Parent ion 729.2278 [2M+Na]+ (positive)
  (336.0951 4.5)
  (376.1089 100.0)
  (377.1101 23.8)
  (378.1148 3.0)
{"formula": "C16H17F2N3O4", "rdbe": "9", "instrument": "Bruker timsTOF Pro 2", "collision_energy": "40 eV", "ccs": "254.4"}
